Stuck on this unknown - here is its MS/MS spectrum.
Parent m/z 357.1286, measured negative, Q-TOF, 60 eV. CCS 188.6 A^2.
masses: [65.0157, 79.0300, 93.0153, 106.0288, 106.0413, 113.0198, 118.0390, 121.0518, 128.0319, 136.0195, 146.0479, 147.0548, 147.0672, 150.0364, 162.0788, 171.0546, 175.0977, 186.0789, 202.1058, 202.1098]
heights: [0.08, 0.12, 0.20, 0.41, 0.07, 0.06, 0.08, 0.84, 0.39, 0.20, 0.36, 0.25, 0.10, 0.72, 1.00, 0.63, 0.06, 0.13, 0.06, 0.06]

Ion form [M-H]-; neutral M computed as 357.1286 + 1.0073 = 358.1359.
Formula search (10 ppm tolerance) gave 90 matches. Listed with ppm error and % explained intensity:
C16H23FN2O4S -1.1 ppm, 97%
C17H16F2N6O +1.4 ppm, 100%
C14H17F3N6O2 -1.8 ppm, 97%
The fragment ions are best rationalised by C17H16F2N6O (delta +1.4 ppm, RDBE 12).
Observed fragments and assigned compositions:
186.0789 C9H8N5-, loss of C8H7F2NO
171.0546 C10H7N2O-, loss of C7H8F2N4
162.0788 C7H8N5-, loss of C10H7F2NO
150.0364 C8H5FNO-, loss of C9H10FN5
128.0319 C6H4F2N-, loss of C11H11N5O
Conclusion: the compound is Cc1nc(NC2CC(=O)N(c3c(F)cccc3F)C2)c2cnn(C)c2n1, formula C17H16F2N6O.
Remember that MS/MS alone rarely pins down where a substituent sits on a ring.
